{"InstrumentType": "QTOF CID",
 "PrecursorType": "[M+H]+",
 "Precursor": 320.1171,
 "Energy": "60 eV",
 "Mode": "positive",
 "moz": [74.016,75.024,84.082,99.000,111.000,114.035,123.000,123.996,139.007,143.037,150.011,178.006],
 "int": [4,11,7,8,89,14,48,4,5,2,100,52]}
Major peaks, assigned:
178.006 C9H5ClNO+; 150.011 C8H5ClN+; 114.035 C8H4N+; 111.000 C6H4Cl+; 75.024 C6H3+
How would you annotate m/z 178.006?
C9H5ClNO+
Loss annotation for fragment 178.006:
C7H14N2O
Fingerprint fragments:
84.082 = tetrahydropyridinium (piperidine type)
Proposed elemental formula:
C16H18ClN3O2
Compound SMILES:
CNC1CCN(C(=O)c2conc2-c2ccc(Cl)cc2)CC1
